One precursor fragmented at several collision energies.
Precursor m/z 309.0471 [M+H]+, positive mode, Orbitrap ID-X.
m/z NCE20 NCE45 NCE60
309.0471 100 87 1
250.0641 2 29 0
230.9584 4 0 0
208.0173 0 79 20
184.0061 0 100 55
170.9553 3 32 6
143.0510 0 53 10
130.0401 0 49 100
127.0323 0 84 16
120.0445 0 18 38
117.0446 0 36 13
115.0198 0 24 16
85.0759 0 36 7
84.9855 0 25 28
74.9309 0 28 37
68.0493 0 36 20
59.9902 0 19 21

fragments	143.0510 C5H9N3S+, 127.0323 C5H7N2S+, 117.0446 C7H5N2+, 115.0198 C3H5N3S+, 84.9855 C2HN2S+
formula	C12H12N4O2S2
smiles	c1ccc2c(c1)S(=O)(=O)N=C2Nc1nnc(CCC)s1
